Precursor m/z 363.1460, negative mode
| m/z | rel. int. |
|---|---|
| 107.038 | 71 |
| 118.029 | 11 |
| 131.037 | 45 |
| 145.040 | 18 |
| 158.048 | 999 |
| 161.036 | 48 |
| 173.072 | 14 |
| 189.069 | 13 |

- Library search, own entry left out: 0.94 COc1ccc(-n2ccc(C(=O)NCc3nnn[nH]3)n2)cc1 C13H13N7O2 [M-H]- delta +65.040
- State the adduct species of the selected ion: [M-H]-
- What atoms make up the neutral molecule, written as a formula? C20H20N4O3
- Formula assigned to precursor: C20H19N4O3-
- Assigned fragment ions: 161.036 C8H5N2O2-, 158.048 C9H6N2O-
- Translate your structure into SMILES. CCNC(=O)c1ccccc1NC(=O)c1ccn(-c2ccc(OC)cc2)n1
- Which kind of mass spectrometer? Bruker timsTOF Pro 2
- Collision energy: 40 eV
- Collision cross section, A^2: 267.1
